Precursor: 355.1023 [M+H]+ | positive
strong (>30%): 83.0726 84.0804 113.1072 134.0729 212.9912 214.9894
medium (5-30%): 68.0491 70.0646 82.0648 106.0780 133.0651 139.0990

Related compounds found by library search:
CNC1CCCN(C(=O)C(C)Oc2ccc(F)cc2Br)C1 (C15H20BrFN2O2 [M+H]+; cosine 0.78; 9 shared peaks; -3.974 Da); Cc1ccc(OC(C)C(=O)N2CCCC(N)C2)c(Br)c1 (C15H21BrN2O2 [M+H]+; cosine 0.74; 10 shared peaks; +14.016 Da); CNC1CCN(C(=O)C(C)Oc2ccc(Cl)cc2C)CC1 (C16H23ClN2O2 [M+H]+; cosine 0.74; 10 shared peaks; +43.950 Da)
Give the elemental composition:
C16H23BrN2O2
Interpreted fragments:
212.9912 C9H10BrO+; 134.0729 C9H10O+; 113.1072 C6H13N2+; 84.0804 C5H10N+; 83.0726 C5H9N+
Motif-indicating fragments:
84.0804 = tetrahydropyridinium (piperidine type)
Structural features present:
amide; secondary amine; benzene ring; piperidine; aryl bromide
Best-matching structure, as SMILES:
CNC1CCN(C(=O)C(C)Oc2ccc(C)cc2Br)CC1
MS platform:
Bruker timsTOF Pro 2
Collision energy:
40 eV
CCS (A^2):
170.5
